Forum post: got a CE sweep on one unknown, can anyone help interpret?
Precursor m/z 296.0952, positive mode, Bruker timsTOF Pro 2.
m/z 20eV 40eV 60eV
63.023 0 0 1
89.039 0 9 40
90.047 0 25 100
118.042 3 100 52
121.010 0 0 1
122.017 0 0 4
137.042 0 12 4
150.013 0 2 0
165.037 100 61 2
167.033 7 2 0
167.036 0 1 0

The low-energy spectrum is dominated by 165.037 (C9H9OS+), the high-energy spectrum by 90.047 (C7H6+).
adduct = [M+H]+
fragments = 165.037 C9H9OS+, 137.042 C8H9S+, 118.042 C8H6O+, 90.047 C7H6+, 89.039 C7H5+
formula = C14H17NO4S
smiles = CSCc1ccc(C(=O)N2CCOCC2C(=O)O)cc1
name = 4-{4-[(methylsulfanyl)methyl]benzoyl}morpholine-3-carboxylic acid
